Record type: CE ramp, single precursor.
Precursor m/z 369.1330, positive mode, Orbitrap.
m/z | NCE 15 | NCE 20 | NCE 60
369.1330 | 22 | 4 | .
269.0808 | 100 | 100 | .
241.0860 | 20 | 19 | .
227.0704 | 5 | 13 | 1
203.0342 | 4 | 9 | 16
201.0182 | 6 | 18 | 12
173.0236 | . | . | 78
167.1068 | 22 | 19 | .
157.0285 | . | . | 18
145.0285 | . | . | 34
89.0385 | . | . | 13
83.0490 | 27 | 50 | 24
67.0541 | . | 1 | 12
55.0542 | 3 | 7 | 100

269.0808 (C16H13O4+) is most intense at low collision energy but is overtaken by 55.0542 (C4H7+) at high collision energy.
ADDUCT: [M+H-H2O]+
FORMULA: C21H22O7
SMILES: CC=C(C)C(=O)OC(C)(C)C(O)COc1c2occc2cc2ccc(=O)oc12
